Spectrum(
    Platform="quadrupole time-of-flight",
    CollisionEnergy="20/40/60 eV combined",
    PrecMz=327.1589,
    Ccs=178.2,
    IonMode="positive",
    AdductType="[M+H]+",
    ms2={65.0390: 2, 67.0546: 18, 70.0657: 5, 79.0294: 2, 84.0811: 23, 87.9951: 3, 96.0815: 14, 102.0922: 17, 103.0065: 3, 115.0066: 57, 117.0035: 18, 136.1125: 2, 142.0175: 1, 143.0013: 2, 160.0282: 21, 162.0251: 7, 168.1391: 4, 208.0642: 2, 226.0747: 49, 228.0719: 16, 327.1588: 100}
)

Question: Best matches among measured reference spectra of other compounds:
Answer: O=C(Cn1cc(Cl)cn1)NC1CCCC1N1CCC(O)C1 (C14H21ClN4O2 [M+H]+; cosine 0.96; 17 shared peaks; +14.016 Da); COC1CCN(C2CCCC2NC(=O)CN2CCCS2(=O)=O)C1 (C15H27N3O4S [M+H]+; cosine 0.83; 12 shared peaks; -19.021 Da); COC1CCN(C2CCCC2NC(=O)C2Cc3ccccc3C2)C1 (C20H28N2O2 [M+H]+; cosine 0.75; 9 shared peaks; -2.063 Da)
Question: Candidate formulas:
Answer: C15H23ClN4O2 (+2.1 ppm), C11H16F2N10 (-3.4 ppm), C21H18N4 (-4.7 ppm), C8H20ClFN10O (+6.8 ppm), C10H20F6N4O (-7.7 ppm); 43 CHNOPSFCl formulas within 10 ppm
Question: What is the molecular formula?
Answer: C15H23ClN4O2
Question: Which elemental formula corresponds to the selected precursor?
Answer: C15H24ClN4O2+
Question: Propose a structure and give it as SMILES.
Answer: COC1CCN(C2CCCC2NC(=O)Cn2cc(Cl)cn2)C1
